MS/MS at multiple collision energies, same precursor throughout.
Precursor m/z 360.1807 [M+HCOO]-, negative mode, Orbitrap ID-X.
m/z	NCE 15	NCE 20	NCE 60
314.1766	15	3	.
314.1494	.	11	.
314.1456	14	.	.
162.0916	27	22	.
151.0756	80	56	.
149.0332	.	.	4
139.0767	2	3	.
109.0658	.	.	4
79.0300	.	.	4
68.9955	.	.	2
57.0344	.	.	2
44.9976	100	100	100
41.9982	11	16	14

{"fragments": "314.1766 C19H24NO3-; 162.0916 C10H12NO-; 151.0756 C9H11O2-; 41.9982 CNO-", "formula": "C19H25NO3", "smiles": "CCC(C(=O)NCCC(O)c1cc(C)oc1C)c1ccccc1"}
